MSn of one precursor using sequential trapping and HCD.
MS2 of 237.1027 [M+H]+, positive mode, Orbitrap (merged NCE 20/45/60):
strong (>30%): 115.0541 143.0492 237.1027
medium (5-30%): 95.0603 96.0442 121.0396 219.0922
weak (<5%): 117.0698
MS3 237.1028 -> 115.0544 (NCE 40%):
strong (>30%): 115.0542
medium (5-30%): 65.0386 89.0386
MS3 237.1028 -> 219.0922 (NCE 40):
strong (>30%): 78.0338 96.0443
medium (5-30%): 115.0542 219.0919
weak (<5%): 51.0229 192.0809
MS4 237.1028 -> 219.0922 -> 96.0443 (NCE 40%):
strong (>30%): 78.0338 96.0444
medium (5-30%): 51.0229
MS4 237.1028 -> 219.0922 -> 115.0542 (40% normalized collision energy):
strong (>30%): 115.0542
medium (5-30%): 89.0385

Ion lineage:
C15H13N2O+ -(C6H6N2O)-> C9H7+
C15H13N2O+ -(H2O)-> C15H11N2+ -(C6H4N2)-> C9H7+
Neutral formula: C15H12N2O
Superclass/class: Organoheterocyclic compounds > Imidazopyridines > Imidazopyridinones
Translate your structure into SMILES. C1(=O)N=C2C=CC=CN2C12Cc1ccccc1C2
